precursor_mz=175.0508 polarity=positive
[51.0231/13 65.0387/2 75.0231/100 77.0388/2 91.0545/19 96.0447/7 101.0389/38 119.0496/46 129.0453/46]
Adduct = [M+H]+
Formula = C9H6N2O2
Name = cinnoline-3-carboxylic acid
Smiles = O=C(O)c1cc2ccccc2nn1
Instrument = Orbitrap ID-X
Collision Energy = 60% (normalized)
